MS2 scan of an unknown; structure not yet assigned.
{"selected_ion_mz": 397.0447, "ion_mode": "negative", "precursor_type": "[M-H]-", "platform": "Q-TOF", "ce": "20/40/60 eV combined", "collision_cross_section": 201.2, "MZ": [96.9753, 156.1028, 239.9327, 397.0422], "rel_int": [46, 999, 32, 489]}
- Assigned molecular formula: C17H19ClN2O3S2
- Molecular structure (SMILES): O=C(O)CCC1CCCN(C(=O)Cc2csc(-c3ccc(Cl)s3)n2)C1
